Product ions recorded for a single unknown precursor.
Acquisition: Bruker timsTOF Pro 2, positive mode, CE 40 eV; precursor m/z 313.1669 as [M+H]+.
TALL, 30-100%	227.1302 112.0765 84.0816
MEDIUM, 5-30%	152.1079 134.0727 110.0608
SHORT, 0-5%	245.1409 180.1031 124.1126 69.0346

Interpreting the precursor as [M+H]+ gives M = 313.1669 - 1.0073, i.e. 312.1596 Da.
Considering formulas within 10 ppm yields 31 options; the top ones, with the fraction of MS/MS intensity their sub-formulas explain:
C14H21FN4O3 -0.5 ppm, 100%
C15H25N2O3P -2.1 ppm, 100%
C16H25ClN2O2 -2.7 ppm, 100%
C17H20N4O2 +3.2 ppm, 100%
Parsimony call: C17H20N4O2 (+3.2 ppm, RDBE 10) beats C14H21FN4O3, which covers the fragments equally but needs more heteroatom kinds.
Proposed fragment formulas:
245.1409 C13H17N4O+, loss of C4H4O
227.1302 C13H15N4+, loss of C4H6O2
152.1079 C9H14NO+, loss of C8H7N3O
134.0727 C7H8N3+, loss of C10H13NO2
112.0765 C6H10NO+, loss of C11H11N3O
110.0608 C6H8NO+, loss of C11H13N3O
84.0816 C5H10N+, loss of C12H11N3O2; tetrahydropyridinium (piperidine type)
Substructures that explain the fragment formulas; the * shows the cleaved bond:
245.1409 *N1CCCC(C(=O)Nc2ccc3[nH]ncc3c2)C1
152.1079 *C1CCCN(C(=O)C2CC2)C1
134.0727 *Nc1ccc2[nH]ncc2c1
84.0816 *C1CCCN(*)C1
Identified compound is 1-cyclopropanecarbonyl-N-(1H-indazol-5-yl)piperidine-3-carboxamide; C17H20N4O2; O=C(C1CC1)N1CCCC(C(=O)Nc2ccc3[nH]ncc3c2)C1
Some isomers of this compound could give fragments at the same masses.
